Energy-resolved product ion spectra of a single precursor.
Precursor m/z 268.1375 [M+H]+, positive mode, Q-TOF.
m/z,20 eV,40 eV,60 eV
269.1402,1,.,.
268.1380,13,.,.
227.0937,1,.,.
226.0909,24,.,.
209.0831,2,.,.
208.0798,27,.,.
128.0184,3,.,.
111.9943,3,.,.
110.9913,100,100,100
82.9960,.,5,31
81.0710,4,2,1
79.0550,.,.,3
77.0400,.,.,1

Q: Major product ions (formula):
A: 226.0909 C11H16NO2S+, 208.0798 C11H14NOS+, 110.9913 C5H3OS+, 82.9960 C4H3S+
Q: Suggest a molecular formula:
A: C14H21NO2S
Q: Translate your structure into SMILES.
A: CC(C)OC1CC(NC(=O)c2ccsc2)C1(C)C
